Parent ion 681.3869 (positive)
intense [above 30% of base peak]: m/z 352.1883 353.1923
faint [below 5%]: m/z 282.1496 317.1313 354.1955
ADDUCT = [2M+Na]+
FORMULA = C20H27NO3
FRAGMENTS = 352.1883 C20H27NNaO3+; 282.1496 C18H20NO2+
SMILES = C1CCc2cc(CC(=O)NC3CC(O)C34CCOCC4)ccc2C1
INSTRUMENT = Bruker timsTOF Pro 2
COLLISION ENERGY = 40 eV
CCS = 259.7
